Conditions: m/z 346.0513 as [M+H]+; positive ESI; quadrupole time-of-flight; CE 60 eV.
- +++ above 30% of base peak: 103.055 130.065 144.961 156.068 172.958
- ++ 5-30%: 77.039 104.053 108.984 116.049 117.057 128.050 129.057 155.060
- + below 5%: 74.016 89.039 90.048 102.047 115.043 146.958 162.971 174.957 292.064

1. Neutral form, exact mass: 345.0436
2. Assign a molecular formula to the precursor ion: C17H14Cl2N3O+
3. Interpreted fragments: 172.958 C7H3Cl2O+, 156.068 C10H8N2+, 155.060 C10H7N2+, 144.961 C6H3Cl2+, 117.057 C8H7N+, 116.049 C8H6N+, 108.984 C6H2Cl+, 77.039 C6H5+
4. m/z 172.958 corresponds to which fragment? C7H3Cl2O+
5. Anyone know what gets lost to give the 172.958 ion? C10H11N3
6. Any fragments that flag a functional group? 77.039 = phenyl
7. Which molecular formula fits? C17H13Cl2N3O
8. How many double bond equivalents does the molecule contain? 12
9. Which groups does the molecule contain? amide, benzene ring, imidazole, aryl chloride
10. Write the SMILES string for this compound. O=C(NCc1ccccc1-n1ccnc1)c1c(Cl)cccc1Cl
